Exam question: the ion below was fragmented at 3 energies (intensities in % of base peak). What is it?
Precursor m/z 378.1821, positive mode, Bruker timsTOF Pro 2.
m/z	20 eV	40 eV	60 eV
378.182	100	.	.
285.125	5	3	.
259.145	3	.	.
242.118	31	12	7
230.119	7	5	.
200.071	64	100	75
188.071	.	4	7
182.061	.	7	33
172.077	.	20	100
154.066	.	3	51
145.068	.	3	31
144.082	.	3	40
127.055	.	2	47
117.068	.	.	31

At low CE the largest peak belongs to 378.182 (C22H24N3O3+); by high CE, 172.077 (C11H10NO+) is largest.
Question: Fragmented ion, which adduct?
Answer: [M+H]+
Question: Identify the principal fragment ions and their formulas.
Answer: 242.118 C15H16NO2+; 200.071 C12H10NO2+; 182.061 C12H8NO+; 172.077 C11H10NO+; 154.066 C11H8N+; 144.082 C10H10N+
Question: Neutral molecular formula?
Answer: C22H23N3O3
Question: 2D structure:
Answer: CCCOc1ccc(Oc2ncccc2CNC(=O)Nc2ccccc2)cc1
